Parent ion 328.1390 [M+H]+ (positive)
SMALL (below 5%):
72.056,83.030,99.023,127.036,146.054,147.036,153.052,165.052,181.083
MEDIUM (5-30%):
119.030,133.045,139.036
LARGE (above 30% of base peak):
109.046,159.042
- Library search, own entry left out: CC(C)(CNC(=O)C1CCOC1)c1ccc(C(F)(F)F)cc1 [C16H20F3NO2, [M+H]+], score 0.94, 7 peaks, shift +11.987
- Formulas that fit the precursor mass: C11H17F4N5O2 (-0.3 ppm), C14H16F3N5O (+3.1 ppm), C15H25Cl2F2N (-4.5 ppm); 40 CHNOPSFCl formulas within 10 ppm
- Formula: C14H16F3N5O
- Deduced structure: CC(C)(Cc1ccc(C(F)(F)F)cc1)NC(=O)Cn1cnnn1
- Instrument: Bruker timsTOF Pro 2
- Which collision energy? 60 eV
